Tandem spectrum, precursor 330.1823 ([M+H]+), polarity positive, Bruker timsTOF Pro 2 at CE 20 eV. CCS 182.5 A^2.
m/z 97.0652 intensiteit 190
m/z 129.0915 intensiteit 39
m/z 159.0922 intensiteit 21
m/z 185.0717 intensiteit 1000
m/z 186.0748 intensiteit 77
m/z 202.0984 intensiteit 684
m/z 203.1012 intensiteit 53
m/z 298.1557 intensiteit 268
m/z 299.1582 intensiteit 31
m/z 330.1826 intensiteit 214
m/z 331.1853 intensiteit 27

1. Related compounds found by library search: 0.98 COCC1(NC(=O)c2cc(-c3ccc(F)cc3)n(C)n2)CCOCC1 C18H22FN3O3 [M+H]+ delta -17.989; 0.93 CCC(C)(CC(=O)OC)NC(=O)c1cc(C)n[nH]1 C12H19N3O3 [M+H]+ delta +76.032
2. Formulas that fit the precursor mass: C9H25FN7O3P (+2.9 ppm), C18H23N3O3 (+3.3 ppm), C11H20FN9O2 (+8.0 ppm); 35 CHNOPSFCl formulas within 10 ppm
3. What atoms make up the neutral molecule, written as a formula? C18H23N3O3
4. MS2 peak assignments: 298.1557 C17H20N3O2+; 202.0984 C11H12N3O+; 185.0717 C11H9N2O+; 129.0915 C7H13O2+; 97.0652 C6H9O+
5. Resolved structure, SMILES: COCC1(NC(=O)c2ccc(-n3cccn3)c(C)c2)CCOCC1
